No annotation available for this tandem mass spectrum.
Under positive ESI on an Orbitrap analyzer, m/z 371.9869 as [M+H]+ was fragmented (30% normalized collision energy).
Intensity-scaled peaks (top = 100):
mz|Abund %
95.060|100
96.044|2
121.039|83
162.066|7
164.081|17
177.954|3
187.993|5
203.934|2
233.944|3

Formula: C13H10ClN3O4S2
Smiles: CN1C(C(=O)Nc2ccccn2)=C(O)c2sc(Cl)cc2S1(=O)=O
Name: Lornoxicam
